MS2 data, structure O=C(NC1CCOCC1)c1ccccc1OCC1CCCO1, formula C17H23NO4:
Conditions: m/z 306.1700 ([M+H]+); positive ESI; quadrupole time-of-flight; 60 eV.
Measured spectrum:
mz:159.0450 int:20 / mz:135.0451 int:31 /
mz:133.0292 int:22 / mz:131.0500 int:32 /
mz:123.0453 int:24 / mz:121.0291 int:88 /
mz:107.0498 int:23 / mz:95.0502 int:51 /
mz:93.0344 int:21 / mz:91.0553 int:28 /
mz:83.0502 int:100 / mz:77.0396 int:54
CCS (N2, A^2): 174.8
